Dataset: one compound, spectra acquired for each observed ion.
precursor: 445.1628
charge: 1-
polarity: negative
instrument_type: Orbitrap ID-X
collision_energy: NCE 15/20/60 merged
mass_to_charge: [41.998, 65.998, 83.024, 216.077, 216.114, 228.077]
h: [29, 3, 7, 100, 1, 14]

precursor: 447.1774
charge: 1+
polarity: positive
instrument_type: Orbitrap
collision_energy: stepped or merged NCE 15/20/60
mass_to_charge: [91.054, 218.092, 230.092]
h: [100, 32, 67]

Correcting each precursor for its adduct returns 446.1701 from 445.1628 as [M-H]-, 446.1701 from 447.1774 as [M+H]+.
- Give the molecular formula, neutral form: C23H22N6O4
- Annotated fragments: from the [M-H]- precursor, 41.998 CNO-
- Propose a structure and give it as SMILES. Nc1c(Cc2c(N)n(Cc3ccccc3)c(=O)[nH]c2=O)c(=O)[nH]c(=O)n1Cc1ccccc1
